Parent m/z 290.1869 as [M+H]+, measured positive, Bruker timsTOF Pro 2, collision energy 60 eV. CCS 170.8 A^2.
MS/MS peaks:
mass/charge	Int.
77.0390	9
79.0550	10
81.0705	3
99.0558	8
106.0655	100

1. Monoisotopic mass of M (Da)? 289.1790
2. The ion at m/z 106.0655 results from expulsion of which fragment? C9H16N2O2
3. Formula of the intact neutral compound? C16H23N3O2
4. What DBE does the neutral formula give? 7
5. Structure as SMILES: CC(C)CCC(=O)Nc1ccccc1CN1CCNC1=O
6. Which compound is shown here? 4-methyl-N-{2-[(2-oxoimidazolidin-1-yl)methyl]phenyl}pentanamide
